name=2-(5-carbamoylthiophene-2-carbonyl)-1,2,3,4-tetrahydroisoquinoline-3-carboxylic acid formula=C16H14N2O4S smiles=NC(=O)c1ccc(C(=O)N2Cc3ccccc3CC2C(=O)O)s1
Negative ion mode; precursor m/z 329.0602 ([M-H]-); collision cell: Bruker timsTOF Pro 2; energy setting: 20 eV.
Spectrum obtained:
strong (>30%): 285.070 [C15H13N2O2S-] 126.002 [C5H4NOS-]
medium (5-30%): 329.061 [C16H13N2O4S-] 242.065 [C14H12NOS-] 158.061 [C10H8NO-]
weak (<5%): 251.082
